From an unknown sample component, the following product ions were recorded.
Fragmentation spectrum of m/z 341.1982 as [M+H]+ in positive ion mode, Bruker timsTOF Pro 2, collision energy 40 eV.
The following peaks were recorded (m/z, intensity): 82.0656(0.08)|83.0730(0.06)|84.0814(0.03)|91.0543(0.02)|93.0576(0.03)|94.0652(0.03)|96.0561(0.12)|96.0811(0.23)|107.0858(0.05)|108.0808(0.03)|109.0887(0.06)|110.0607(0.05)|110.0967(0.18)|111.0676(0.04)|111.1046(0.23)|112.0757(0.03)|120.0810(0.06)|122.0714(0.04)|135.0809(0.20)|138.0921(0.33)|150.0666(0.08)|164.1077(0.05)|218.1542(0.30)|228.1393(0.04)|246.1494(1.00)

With [M+H]+ as the ion type, we get M = 341.1982 - 1.0073 = 340.1909.
10 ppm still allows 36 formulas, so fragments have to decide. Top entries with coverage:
C16H25FN4O3 -0.4 ppm, 99%
C17H29N2O3P -1.9 ppm, 92%
C19H24N4O2 +2.9 ppm, 100%
C16H28N4O2S -7.0 ppm, 99%
Tie-break: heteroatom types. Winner C19H24N4O2 (+2.9 ppm, RDBE 10); runner-up C16H25FN4O3 needs more element kinds.
Subformula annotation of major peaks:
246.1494 C15H20NO2+, loss of C4H5N3
218.1542 C14H20NO+, loss of C5H5N3O
138.0921 C8H12NO+, loss of C11H13N3O
135.0809 C9H11O+, loss of C10H14N4O
111.1046 C7H13N+, loss of C12H12N3O2
110.0967 C7H12N+, loss of C12H13N3O2
96.0811 C6H10N+, loss of C13H15N3O2
Final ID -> Cc1ccc(OCCN2CCC(C(=O)Nc3ncccn3)CC2)cc1 | C19H24N4O2
